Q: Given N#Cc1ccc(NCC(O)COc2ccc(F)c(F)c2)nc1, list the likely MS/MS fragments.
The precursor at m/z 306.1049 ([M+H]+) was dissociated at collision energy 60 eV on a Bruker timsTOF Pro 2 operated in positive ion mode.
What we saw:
[158.0719,7.5],
[157.0634,3.6],
[156.0557,4.0] C9H6N3+,
[144.0564,48.0],
[143.0484,3.6],
[141.0489,3.2],
[141.0263,7.1],
[132.0565,38.3],
[131.0609,4.6] C8H7N2+,
[121.0428,5.8] C8H6F+,
[115.0358,6.9] C6H5F2+,
[113.0202,34.0] C6H3F2+,
[105.0450,19.4] C6H5N2+,
[103.0296,100.0] C6H3N2+,
[101.0389,10.7],
[95.0297,12.7] C6H4F+,
[78.0344,3.4] C5H4N+,
[76.0186,14.1] C5H2N+,
[75.0236,3.5],
[75.0111,3.2]
Ion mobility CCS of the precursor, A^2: 174.5
